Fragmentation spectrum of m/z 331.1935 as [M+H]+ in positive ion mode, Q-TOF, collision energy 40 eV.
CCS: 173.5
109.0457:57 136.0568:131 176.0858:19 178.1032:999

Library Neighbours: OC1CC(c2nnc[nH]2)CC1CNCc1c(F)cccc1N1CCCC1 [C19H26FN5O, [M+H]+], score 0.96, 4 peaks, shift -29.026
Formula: C18H23FN4O
Fragments: 178.1032 C11H13FN+, 136.0568 C8H7FN+, 109.0457 C7H6F+
Smiles: OC1CC(NCc2c(F)cccc2N2CCCC2)C1n1cccn1
